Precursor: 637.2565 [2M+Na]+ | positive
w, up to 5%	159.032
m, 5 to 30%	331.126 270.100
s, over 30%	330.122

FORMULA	C15H18FN3O3
INSTRUMENT	Bruker timsTOF Pro 2
COLLISION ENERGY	60 eV
CCS	255.8
